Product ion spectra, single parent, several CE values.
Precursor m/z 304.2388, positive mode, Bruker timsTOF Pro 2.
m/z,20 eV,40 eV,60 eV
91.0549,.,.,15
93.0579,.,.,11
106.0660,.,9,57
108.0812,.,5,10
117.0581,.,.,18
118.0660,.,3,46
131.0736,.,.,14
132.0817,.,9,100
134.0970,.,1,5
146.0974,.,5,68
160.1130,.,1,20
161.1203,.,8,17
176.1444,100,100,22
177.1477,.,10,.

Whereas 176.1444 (C12H18N+) is the most intense fragment under gentle conditions, 132.0817 (C9H10N+) prevails under harsh ones.
Adduct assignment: [M+H]+
Major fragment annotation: 176.1444 C12H18N+, 161.1203 C11H15N+, 160.1130 C11H14N+, 146.0974 C10H12N+, 132.0817 C9H10N+, 131.0736 C9H9N+, 118.0660 C8H8N+, 117.0581 C8H7N+
What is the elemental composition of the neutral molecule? C18H29N3O
Inferred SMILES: CC(C)C(C)Nc1ccccc1CN1CCCC(C(N)=O)C1
